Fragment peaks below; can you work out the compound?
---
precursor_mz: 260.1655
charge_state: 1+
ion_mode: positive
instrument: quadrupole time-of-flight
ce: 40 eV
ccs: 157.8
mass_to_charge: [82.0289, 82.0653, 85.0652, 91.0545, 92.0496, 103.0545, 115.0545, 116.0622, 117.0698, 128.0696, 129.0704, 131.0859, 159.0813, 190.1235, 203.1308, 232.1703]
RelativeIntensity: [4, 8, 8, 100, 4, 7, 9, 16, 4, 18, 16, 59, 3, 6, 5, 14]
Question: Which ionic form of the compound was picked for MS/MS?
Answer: [M+H]+
Question: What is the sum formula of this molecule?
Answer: C16H21NO2
Question: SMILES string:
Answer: O=C(N1CCC(CO)C1)C1(Cc2ccccc2)CC1
